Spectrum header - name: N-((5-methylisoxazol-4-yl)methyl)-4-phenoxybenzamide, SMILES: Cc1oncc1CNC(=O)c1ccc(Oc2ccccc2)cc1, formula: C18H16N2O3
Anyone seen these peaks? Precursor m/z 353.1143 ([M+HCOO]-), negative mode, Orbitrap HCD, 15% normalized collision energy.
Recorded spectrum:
   peak_mz     Height
    44.998        100
    82.029         50
    94.029          9
   212.071         96
   307.108         67
